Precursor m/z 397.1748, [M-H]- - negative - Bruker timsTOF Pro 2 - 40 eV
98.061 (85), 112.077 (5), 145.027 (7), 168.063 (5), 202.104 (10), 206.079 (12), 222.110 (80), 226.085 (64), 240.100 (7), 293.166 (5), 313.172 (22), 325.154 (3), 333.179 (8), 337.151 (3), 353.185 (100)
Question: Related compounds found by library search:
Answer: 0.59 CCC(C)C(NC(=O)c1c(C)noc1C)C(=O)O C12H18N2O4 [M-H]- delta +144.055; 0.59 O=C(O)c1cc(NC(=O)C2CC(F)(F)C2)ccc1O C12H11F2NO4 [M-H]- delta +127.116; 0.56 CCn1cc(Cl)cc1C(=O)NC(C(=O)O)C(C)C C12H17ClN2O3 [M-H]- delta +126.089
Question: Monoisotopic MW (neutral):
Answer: 398.1817
Question: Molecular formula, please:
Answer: C20H25F3N2O3
Question: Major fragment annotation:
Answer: 353.185 C19H24F3N2O-; 222.110 C13H14F2N-; 98.061 C5H8NO-
Question: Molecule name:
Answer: 1-[({1-methyl-2-[4-(trifluoromethyl)phenyl]piperidin-3-yl}methyl)carbamoyl]cyclobutane-1-carboxylic acid
Question: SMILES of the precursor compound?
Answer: C1(CNC(=O)C2(C(=O)O)CCC2)CCCN(C)C1c1ccc(C(F)(F)F)cc1
